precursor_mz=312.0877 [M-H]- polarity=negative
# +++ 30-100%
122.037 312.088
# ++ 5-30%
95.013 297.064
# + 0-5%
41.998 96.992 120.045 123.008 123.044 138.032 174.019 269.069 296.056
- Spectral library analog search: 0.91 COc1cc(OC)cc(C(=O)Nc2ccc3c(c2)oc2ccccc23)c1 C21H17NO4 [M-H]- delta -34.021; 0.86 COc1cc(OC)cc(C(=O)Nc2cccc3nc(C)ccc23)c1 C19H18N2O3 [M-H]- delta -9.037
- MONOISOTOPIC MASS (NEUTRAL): 313.0950
- Best-fit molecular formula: C17H15NO5
- MS2 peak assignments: 297.064 C16H11NO5-, 296.056 C16H10NO5-, 174.019 C9H4NO3-, 122.037 C7H6O2-
- double_bond_equivalents: 11
- Structural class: Organoheterocyclic compounds / Isocoumarans
- Known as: 3,5-dimethoxy-N-(1-oxo-1,3-dihydro-2-benzofuran-5-yl)benzamide
- Report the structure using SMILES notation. COc1cc(OC)cc(C(=O)Nc2ccc3c(c2)COC3=O)c1
- Which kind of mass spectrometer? Orbitrap ID-X
- CE: NCE 20/45/60 merged
